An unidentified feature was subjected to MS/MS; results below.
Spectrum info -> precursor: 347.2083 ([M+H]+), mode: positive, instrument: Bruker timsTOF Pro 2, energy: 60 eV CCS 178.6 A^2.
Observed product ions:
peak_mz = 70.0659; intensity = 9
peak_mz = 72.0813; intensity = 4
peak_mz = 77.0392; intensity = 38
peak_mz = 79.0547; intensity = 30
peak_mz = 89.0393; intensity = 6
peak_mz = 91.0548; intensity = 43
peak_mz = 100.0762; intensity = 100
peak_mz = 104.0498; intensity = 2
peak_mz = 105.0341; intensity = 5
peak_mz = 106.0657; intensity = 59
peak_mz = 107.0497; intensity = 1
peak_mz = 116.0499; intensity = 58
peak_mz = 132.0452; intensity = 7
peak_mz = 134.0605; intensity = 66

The [M+H]+ assignment implies a neutral mass of 347.2083 - 1.0073 = 346.2010 Da.
Taking C18H26N4O3 from the 28 candidates at 10 ppm (+1.5 ppm error, RDBE 8).
Major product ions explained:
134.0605 C8H8NO+, loss of C10H19N3O2
116.0499 C8H6N+, loss of C10H21N3O3
106.0657 C7H8N+, loss of C11H19N3O3
100.0762 C5H10NO+, loss of C13H17N3O2; methylene-morpholinium
91.0548 C7H7+, loss of C11H20N4O3
Bond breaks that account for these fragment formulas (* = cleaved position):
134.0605 *C(=O)c1ccccc1NC
106.0657 *c1ccccc1NC
100.0762 *CN1CCOCC1
It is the C18H26N4O3 compound drawn as CNc1ccccc1C(=O)N1CCN(C(=O)CN2CCOCC2)CC1.
